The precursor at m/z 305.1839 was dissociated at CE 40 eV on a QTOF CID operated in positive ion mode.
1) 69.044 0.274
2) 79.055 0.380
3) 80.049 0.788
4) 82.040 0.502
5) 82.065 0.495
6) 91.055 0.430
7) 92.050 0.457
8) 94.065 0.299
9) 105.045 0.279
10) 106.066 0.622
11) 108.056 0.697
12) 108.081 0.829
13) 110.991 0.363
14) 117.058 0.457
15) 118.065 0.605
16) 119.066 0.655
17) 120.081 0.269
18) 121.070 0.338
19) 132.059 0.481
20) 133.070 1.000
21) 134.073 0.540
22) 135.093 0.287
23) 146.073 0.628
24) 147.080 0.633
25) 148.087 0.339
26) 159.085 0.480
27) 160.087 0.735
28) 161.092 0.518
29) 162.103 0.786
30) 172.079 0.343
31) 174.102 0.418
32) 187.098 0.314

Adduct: [M+H]+
Which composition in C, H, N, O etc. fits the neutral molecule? C13H20N8O
Write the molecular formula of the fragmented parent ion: C13H21N8O+
Which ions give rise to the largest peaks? 162.103 C9H12N3+, 160.087 C9H10N3+, 108.081 C7H10N+, 108.056 C5H6N3+, 80.049 C5H6N+
Candidate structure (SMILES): COCc1n[nH]c(C2CN(c3nnnn3C)CC2C2CC2)n1
